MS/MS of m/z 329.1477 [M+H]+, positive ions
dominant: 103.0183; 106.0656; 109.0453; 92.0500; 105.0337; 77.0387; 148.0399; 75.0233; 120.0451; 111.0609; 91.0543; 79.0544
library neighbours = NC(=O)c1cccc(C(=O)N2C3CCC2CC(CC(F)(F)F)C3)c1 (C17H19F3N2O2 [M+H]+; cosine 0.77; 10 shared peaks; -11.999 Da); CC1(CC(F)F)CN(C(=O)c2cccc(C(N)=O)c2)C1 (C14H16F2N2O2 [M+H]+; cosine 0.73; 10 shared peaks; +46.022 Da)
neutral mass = 328.1399
formula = C16H19F3N2O2
smiles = CNC(=O)c1cccc(C(=O)NC2(C(F)(F)F)CCCCC2)c1
instrument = Bruker timsTOF Pro 2
collision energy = 60 eV
ccs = 179.2
